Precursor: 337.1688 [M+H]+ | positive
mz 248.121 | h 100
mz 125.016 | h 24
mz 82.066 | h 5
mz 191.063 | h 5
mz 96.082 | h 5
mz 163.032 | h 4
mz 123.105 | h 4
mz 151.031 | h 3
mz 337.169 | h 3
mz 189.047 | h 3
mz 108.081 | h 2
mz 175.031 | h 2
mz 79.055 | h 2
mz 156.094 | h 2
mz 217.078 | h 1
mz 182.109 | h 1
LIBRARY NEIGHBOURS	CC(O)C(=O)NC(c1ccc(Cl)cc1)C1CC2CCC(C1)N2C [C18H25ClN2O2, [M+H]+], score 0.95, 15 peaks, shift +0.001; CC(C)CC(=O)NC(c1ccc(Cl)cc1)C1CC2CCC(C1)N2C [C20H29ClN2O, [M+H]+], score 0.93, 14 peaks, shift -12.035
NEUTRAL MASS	336.1605
FORMULA	C18H25ClN2O2
FRAGMENTS	248.121 C15H19ClN+, 163.032 C10H8Cl+, 125.016 C7H6Cl+, 96.082 C6H10N+, 82.066 C5H8N+
GROUPS	amide, methoxy, tertiary amine, benzene ring, piperidine, pyrrolidine, aryl chloride
SMILES	COCC(=O)NC(c1ccc(Cl)cc1)C1CC2CCC(C1)N2C
INSTRUMENT	Bruker timsTOF Pro 2
COLLISION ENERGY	40 eV
CCS	183.0
